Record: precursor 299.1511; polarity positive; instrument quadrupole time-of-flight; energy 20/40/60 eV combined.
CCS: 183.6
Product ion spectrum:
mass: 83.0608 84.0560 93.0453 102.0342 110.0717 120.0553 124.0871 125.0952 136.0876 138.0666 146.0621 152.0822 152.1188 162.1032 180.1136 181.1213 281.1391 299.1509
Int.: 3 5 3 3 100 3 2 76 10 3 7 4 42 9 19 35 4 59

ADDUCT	[M+H]+
FORMULA	C16H18N4O2
GROUPS	amide, nitrile, benzene ring, pyrazole
SMILES	CC(Oc1ccc(C#N)cc1)C(=O)Nc1cc(C(C)C)n[nH]1
